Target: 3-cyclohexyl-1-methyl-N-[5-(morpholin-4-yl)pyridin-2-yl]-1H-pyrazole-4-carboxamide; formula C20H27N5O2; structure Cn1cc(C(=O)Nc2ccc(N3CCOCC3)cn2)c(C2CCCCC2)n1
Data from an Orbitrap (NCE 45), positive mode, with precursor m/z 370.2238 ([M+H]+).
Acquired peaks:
peak	Ion m/z	INTENSITY (%)	Annotation
1	83.0601	8	C4H7N2+
2	95.0601	6	C5H7N2+
3	109.0763	3	C6H9N2+
4	123.0550	6	C6H7N2O+
5	131.0856	2
6	132.0807	2	C9H10N+
7	133.0758	6	C8H9N2+
8	134.0962	29	C9H12N+
9	145.0757	3	C9H9N2+
10	147.0915	3	C9H11N2+
11	149.0711	3	C8H9N2O+
12	163.1228	17	C10H15N2+
13	165.1386	30	C10H17N2+
14	173.1073	95	C11H13N2+
15	180.1131	5	C9H14N3O+
16	181.0972	11
17	191.1178	100	C11H15N2O+
18	206.0925	6	C10H12N3O2+
19	352.2132	22	C20H26N5O+
20	370.2230	2	C20H28N5O2+
